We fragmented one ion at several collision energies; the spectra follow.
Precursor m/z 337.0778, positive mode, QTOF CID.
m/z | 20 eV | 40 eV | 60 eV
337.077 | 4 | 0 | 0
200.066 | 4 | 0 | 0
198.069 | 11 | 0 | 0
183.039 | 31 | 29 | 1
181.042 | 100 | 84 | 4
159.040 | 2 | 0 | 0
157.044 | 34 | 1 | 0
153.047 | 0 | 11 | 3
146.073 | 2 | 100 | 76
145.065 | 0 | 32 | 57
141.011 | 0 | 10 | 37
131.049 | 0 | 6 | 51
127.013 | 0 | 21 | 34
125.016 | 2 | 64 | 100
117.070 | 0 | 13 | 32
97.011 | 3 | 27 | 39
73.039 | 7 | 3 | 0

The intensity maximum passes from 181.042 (C10H10ClO+) at low energy to 125.016 (C7H6Cl+) at high energy.
Adduct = [M+H]+
Fragments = 198.069 C10H13ClNO+, 181.042 C10H10ClO+, 157.044 C6H9N2OS+, 153.047 C9H10Cl+, 145.065 C10H9O+, 141.011 C7H6ClO+, 131.049 C9H7O+, 125.016 C7H6Cl+
Formula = C16H17ClN2O2S
Name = 1-(8-chloro-2,3,4,5-tetrahydro-1-benzoxepin-5-yl)-3-[(thiophen-3-yl)methyl]urea
Smiles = c1cc(CNC(=O)NC2CCCOc3cc(Cl)ccc32)cs1
